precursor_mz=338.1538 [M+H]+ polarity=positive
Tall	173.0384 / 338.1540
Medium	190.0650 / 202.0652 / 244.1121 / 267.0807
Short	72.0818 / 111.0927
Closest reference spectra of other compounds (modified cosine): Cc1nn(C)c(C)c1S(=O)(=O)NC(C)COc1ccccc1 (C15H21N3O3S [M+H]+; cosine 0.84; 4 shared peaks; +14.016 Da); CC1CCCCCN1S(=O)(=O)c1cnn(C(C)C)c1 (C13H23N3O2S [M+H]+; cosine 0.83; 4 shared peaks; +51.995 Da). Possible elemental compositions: C16H23N3O3S (+1.5 ppm), C9H20FN9O2S (+6.1 ppm), C15H26Cl2FN3 (-6.7 ppm); 48 CHNOPSFCl formulas within 10 ppm. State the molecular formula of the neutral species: C16H23N3O3S. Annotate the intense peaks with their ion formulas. 244.1121 C10H18N3O2S+. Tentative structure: CCC(CNS(=O)(=O)c1c(C)nn(C)c1C)Oc1ccccc1. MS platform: Bruker timsTOF Pro 2. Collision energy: 20 eV. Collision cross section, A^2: 170.9.
